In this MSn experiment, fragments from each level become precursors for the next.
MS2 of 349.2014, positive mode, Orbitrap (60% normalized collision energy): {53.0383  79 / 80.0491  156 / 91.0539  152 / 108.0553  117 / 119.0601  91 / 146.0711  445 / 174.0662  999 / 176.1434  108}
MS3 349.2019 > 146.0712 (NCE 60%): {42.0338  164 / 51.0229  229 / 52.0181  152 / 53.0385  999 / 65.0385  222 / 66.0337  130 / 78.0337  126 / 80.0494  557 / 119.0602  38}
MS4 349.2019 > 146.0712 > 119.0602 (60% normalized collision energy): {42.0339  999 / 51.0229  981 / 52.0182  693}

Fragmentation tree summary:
C21H25N4O+ -(C13H17NO)-> C8H8N3+ -(CHN)-> C7H7N2+
{"adduct": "[M+H]+", "formula": "C21H24N4O", "smiles": "Cc1nc2ccnn2c(C)c1C(=O)N1CCCC(c2ccccc2)CC1"}
